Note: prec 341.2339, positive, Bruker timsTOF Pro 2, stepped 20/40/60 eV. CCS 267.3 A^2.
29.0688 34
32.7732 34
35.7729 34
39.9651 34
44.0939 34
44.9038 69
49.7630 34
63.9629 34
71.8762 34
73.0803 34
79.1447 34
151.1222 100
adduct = [M+H]+
candidate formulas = C20H28N4O (+0.9 ppm), C12H32N6O3S (+2.8 ppm), C19H33ClN2O (-4.5 ppm), C15H34FN2O3P (-7.3 ppm); 22 CHNOPSFCl formulas within 10 ppm
formula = C20H28N4O
fragments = 151.1222 C9H15N2+
smiles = CN(Cc1cn(C)nc1C(C)(C)C)C1CCN(c2ccccc2)C1=O
name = 3-{[(3-tert-butyl-1-methyl-1H-pyrazol-4-yl)methyl](methyl)amino}-1-phenylpyrrolidin-2-one
